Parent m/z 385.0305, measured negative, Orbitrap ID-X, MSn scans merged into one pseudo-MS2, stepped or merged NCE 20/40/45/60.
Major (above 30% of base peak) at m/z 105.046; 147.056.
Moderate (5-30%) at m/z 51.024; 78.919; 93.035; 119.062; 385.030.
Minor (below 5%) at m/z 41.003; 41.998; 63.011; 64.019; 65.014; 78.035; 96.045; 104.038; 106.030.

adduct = [M-H]-
neutral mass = 386.0378
precursor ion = C17H14BrN4O2-
fragments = 147.056 C8H7N2O-; 119.062 C7H7N2-; 105.046 C6H5N2-; 78.919 Br-; 51.024 C4H3-
diagnostic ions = 78.919 = bromide; 41.998 = cyanate
formula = C17H15BrN4O2
rdbe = 12
groups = amide; benzene ring; furan; pyrazole; aryl bromide
smiles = CC(=NNC(=O)c1cc(-c2ccc(C)o2)[nH]n1)c1ccc(Br)cc1
